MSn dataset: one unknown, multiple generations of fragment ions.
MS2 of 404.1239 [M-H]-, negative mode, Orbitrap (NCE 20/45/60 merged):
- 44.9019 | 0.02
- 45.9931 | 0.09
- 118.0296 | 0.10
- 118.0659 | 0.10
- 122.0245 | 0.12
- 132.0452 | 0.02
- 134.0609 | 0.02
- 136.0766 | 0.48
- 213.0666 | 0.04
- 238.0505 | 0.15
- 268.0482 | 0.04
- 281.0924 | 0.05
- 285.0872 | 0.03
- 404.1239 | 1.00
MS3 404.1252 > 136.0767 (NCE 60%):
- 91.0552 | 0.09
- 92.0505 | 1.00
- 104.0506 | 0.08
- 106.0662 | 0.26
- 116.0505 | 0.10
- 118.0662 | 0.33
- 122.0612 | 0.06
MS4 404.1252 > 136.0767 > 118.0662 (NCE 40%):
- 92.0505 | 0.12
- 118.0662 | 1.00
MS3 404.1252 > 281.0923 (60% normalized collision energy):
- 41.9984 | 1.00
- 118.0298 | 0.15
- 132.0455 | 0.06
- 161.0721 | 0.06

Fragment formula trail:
C22H18N3O5- -(C14H8N2O4)-> C8H10NO- -(H2O)-> C8H8N-
C22H18N3O5- -(C6H5NO2)-> C16H13N2O3-
{"formula": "C22H19N3O5", "smiles": "O=C(Nc1ccccc1C(=O)Nc1ccc(CCO)cc1)c1ccc([N+](=O)[O-])cc1"}
